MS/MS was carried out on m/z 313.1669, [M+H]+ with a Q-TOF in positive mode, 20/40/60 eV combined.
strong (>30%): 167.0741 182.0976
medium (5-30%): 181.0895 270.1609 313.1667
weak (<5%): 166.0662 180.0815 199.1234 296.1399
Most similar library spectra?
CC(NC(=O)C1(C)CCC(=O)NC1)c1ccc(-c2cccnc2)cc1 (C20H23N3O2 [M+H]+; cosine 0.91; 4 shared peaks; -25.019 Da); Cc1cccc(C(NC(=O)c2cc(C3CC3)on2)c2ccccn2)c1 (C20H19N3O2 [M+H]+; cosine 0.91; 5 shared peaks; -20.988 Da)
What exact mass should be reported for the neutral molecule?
312.1586
Candidate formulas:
C11H26Cl2N6 (+0.1 ppm), C15H25N2O3P (-2.1 ppm), C17H20N4O2 (+3.2 ppm), C11H22F2N4O4 (-4.1 ppm), C14H21F5N2 (-9.2 ppm); 31 CHNOPSFCl formulas within 10 ppm
Proposed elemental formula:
C17H20N4O2
Structure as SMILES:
Cc1cccc(C(NC(=O)C(C)NC(N)=O)c2ccccn2)c1
